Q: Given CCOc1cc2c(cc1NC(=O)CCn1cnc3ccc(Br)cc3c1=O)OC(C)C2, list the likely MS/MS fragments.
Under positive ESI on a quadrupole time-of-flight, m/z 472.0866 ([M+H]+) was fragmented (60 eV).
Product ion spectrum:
224.9662 100 C8H6BrN2O+
202.0868 21 C12H12NO2+
192.0657 20 C10H10NO3+
191.0581 6
189.0788 20 C11H11NO2+
177.0842 6
176.0712 15 C10H10NO2+
174.0555 6 C10H8NO2+
165.0782 25 C9H11NO2+
164.0709 44 C9H10NO2+
149.0601 18 C9H9O2+
CCS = 211.4
